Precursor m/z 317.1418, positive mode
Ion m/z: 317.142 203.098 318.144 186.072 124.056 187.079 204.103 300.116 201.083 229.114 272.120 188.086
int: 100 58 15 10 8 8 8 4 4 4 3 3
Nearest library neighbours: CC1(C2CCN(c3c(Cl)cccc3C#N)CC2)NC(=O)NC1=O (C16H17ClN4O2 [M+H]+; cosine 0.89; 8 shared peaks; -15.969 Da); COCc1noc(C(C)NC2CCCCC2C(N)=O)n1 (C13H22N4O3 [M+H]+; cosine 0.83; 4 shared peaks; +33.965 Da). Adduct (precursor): [M+H]+. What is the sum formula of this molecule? C16H17FN4O2. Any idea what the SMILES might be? CC1(C2CCN(c3cccc(F)c3C#N)CC2)NC(=O)NC1=O. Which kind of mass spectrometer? Bruker timsTOF Pro 2. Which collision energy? 20 eV.
